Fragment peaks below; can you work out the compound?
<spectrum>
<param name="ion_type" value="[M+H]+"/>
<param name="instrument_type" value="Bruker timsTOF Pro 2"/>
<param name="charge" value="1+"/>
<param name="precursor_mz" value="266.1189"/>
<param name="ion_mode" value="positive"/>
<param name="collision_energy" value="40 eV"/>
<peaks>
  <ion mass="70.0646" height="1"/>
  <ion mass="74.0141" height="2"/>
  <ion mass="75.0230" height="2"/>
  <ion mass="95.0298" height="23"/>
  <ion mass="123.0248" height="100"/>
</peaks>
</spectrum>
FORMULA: C14H16FNO3
GROUPS: carboxylic acid, amide, benzene ring, aryl fluoride
SMILES: CC(CN(C(=O)c1ccccc1F)C1CC1)C(=O)O
